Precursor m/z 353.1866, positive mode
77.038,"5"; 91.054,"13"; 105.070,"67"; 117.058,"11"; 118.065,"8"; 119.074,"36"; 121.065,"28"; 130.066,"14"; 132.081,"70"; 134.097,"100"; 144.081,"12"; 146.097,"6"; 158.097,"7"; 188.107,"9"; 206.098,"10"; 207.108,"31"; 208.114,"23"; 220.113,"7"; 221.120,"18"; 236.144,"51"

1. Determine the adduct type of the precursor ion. [M+H]+
2. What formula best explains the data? C21H24N2O3
3. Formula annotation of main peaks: 134.097 C9H12N+, 132.081 C9H10N+, 121.065 C8H9O+, 119.074 C8H9N+, 105.070 C8H9+
4. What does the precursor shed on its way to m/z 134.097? C12H13NO3
5. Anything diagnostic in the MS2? 91.054 = benzyl/tropylium
6. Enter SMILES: CCc1ccccc1N1CC(C(=O)NCc2cccc(CO)c2)CC1=O
7. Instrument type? Bruker timsTOF Pro 2
8. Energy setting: 40 eV
9. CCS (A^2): 180.0
